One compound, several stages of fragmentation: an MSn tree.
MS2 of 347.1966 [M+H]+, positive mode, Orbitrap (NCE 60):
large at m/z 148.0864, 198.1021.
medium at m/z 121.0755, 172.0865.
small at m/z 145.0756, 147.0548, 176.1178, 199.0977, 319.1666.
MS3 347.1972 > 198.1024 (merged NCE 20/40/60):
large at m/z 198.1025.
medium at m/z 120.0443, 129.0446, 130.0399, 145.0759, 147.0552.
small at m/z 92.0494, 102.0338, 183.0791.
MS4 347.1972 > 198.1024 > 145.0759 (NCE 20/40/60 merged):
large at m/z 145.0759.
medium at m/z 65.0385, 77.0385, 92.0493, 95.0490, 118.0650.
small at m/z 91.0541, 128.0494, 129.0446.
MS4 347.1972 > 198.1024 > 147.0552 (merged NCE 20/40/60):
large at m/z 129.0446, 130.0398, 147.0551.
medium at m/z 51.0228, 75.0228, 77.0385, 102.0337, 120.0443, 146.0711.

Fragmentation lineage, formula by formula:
C20H23N6+ -(C8H11N3)-> C12H12N3+ -(C3H3N)-> C9H9N2+
{"formula": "C20H22N6", "smiles": "c1ccc2nc(N3CCN(c4cc(C5CCC5)ncn4)CC3)cnc2c1"}
